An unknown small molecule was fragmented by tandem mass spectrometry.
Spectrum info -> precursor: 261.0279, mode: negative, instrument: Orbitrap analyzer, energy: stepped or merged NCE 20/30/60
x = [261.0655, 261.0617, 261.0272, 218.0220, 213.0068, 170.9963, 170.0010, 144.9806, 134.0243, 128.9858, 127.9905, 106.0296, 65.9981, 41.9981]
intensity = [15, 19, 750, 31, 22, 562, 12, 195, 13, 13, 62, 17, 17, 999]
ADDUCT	[M-H]-
NEUTRAL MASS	262.0356
PRECURSOR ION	C9H10ClN2O5-
FRAGMENTS	170.9963 C6H4ClN2O2-, 144.9806 C4H2ClN2O2-, 41.9981 CNO-
DIAGNOSTIC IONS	41.9981 = cyanate
FORMULA	C9H11ClN2O5
RDBE	5
GROUPS	alcohol, pyrimidine, aryl chloride
NAME	5-Chloro-2'-deoxyuridine
SMILES	O1C(CO)C(O)CC1n1cc(Cl)c(=O)[nH]c1=O
